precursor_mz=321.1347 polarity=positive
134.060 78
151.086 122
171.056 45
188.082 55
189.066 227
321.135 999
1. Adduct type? [M+H]+
2. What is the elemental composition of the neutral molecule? C18H16N4O2
3. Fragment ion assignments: 188.082 C10H10N3O+, 151.086 C8H11N2O+, 134.060 C8H8NO+
4. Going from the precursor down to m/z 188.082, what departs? C8H7NO
5. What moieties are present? amide, methoxy, benzene ring, pyrazole
6. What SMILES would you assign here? COc1ccc(C=NNC(=O)c2cc(-c3ccccc3)n[nH]2)cc1
7. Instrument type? Orbitrap ID-X
8. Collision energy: NCE 15%
